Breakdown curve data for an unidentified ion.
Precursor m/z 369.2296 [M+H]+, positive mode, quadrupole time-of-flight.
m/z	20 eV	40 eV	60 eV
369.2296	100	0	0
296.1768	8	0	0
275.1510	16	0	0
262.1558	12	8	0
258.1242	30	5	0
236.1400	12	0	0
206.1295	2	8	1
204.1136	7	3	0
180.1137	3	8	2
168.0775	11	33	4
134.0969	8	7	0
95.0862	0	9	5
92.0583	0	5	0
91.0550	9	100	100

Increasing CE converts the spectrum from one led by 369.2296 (C21H29N4O2+) to one led by 91.0550 (C7H7+).
{"fragments": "275.1510 C14H19N4O2+, 262.1558 C14H20N3O2+, 258.1242 C14H16N3O2+, 236.1400 C12H18N3O2+, 168.0775 C7H10N3O2+, 91.0550 C7H7+", "formula": "C21H28N4O2", "smiles": "CCc1nc(C(=O)N2CCN(Cc3ccccc3)C3(CCCCC3)C2)no1"}
